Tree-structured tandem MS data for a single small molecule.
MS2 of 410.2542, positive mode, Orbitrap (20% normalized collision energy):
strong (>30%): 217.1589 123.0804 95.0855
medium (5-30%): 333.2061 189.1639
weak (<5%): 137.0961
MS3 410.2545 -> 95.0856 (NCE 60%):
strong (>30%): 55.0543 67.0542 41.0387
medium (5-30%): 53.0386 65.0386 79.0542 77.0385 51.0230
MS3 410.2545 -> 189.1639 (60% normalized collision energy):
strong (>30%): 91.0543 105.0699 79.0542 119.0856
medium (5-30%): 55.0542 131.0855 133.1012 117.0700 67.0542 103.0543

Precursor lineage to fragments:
C22H36NO6+ -(C15H25NO6)-> C7H11+
C22H36NO6+ -(C8H15NO6)-> C14H21+
- Which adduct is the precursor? [M+NH4]+
- Neutral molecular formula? C22H32O6
- Which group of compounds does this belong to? Prenol lipids / Sesquiterpenoids
- Translate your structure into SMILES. CC(=O)OC1(C)C(OC(=O)C2(C)OC2C)CCC2(C)CC(=O)C(=C(C)C)CC21
